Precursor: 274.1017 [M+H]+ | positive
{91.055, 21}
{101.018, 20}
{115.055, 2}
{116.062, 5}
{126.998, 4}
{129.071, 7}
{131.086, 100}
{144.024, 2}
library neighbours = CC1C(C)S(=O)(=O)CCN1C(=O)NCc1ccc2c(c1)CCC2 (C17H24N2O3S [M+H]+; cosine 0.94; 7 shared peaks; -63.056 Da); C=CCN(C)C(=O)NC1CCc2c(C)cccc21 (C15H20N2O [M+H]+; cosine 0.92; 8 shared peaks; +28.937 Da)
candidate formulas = C11H16FN3O2S (-1.1 ppm), C8H14F3N3O4 (+2.9 ppm), C14H15N3OS (+3.1 ppm), C11H13F2N3O3 (+7.1 ppm); 27 CHNOPSFCl formulas within 10 ppm
formula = C14H15N3OS
fragments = 131.086 C10H11+; 129.071 C10H9+; 116.062 C9H8+; 101.018 C3H5N2S+; 91.055 C7H7+
diagnostic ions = 91.055 = benzyl/tropylium
smiles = O=C(Nc1nccs1)NC1CCCc2ccccc21
instrument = Bruker timsTOF Pro 2
collision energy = 40 eV
ccs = 231.8
